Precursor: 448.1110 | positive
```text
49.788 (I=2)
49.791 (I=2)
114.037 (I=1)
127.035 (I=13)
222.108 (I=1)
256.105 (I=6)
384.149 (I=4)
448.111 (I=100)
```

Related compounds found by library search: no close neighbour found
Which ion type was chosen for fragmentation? [M+H]+
Monoisotopic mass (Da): 447.1040
Possible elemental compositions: C19H18F5N3O2S (-0.6 ppm), C21H23Cl2N5S (-3.1 ppm), C11H26Cl2F2N5O5P (+4.6 ppm); 150 CHNOPSFCl formulas within 5 ppm
Identify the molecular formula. C19H18F5N3O2S
Give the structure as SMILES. O=S(=O)(Cc1cc(F)ccc1F)N1CCC2CN(c3ccc(C(F)(F)F)cn3)CC21
Instrument: Orbitrap ID-X
Collision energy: 20% (normalized)
